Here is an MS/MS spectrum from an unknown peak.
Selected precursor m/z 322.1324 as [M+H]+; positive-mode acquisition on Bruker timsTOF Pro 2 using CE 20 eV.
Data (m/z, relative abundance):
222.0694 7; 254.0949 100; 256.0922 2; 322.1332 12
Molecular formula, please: C16H20ClN3O2. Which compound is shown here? 2-[(2S,4R)-1-[2-(2-chlorophenoxy)ethyl]-4-methoxypyrrolidin-2-yl]-1H-imidazole. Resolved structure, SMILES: COC1CC(c2ncc[nH]2)N(CCOc2ccccc2Cl)C1.
